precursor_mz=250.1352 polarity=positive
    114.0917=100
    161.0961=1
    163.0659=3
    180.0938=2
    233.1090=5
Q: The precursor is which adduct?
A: [M+H]+
Q: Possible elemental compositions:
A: C13H16FN3O (+0.7 ppm), C10H17F2N3O2 (-3.9 ppm), C8H16F5N3 (+6.0 ppm), C6H13F2N9 (+6.9 ppm), C8H19N5O2S (+7.9 ppm); 10 CHNOPSFCl formulas within 10 ppm
Q: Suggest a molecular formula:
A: C13H16FN3O
Q: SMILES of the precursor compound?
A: CC(C)C(=O)NCCNc1ccc(C#N)cc1F
Q: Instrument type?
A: Bruker timsTOF Pro 2
Q: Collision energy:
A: 20 eV
Q: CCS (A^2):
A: 161.5
